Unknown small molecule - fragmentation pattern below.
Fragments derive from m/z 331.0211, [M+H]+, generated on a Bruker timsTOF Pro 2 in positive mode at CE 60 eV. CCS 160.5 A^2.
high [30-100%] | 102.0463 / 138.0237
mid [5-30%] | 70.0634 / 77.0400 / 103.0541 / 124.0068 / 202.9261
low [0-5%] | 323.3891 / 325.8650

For [M+H]+ the neutral molecule weighs 331.0211 - 1.0073 = 330.0138.
Allowing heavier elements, C13H16BrClN2O fits at +1.1 ppm (RDBE 6).
Key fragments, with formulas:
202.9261 C7H5BrCl+, loss of C6H12N2O
138.0237 C8H7Cl+, loss of C5H10BrN2O
124.0068 C7H5Cl+, loss of C6H12BrN2O
103.0541 C8H7+, loss of C5H10BrClN2O
102.0463 C8H6+, loss of C5H11BrClN2O
The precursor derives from 1-[(3R)-3-aminopyrrolidin-1-yl]-3-(2-bromo-5-chlorophenyl)propan-1-one (C13H16BrClN2O), SMILES Brc1ccc(Cl)cc1CCC(=O)N1CCC(N)C1.
